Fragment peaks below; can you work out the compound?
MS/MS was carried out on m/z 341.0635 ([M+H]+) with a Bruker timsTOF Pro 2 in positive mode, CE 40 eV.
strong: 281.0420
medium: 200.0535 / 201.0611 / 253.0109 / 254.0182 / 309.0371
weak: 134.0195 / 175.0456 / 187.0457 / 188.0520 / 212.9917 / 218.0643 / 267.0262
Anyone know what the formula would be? C14H16N2O4S2. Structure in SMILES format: COC(=O)CCCc1nc(-c2ccc(S(N)(=O)=O)cc2)cs1.
